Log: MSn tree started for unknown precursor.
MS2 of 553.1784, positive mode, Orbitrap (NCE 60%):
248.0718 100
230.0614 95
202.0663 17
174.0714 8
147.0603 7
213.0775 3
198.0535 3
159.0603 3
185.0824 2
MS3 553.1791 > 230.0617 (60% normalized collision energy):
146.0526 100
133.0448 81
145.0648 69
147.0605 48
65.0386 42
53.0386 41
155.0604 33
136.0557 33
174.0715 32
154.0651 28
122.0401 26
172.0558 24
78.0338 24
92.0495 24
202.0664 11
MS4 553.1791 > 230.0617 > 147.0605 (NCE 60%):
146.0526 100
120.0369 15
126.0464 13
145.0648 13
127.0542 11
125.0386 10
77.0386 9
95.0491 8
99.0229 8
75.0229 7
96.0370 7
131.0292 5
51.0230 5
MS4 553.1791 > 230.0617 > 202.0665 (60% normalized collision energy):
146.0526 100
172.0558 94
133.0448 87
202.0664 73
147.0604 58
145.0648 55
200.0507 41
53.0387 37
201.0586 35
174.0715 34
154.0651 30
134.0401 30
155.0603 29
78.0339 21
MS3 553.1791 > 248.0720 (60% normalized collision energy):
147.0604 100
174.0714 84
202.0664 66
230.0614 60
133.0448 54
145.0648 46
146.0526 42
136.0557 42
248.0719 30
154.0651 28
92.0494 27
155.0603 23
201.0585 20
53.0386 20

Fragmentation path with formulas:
C30H23F2N6O3+ -(C17H14FN5O)-> C13H9FNO2+ -(CO)-> C12H9FNO+
Which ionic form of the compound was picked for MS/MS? [M+H]+. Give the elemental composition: C30H22F2N6O3. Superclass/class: Benzene and substituted derivatives / Anilides. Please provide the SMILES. Cc1ccc(C(=O)Nc2ccc(Oc3cc4cnn(C)c4cc3-c3cn[nH]c3)c(F)c2)c(=O)n1-c1ccc(F)cc1. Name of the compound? Merestinib.
